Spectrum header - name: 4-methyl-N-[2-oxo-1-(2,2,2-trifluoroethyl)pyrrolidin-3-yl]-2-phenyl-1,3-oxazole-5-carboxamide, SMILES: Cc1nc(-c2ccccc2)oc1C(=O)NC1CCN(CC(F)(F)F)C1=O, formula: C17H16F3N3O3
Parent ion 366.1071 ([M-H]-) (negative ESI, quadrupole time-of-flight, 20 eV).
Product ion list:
major, >30%:
207.039; 366.108
moderate, 5-30%:
187.033; 158.061; 110.023; 117.035
Collision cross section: 188.5
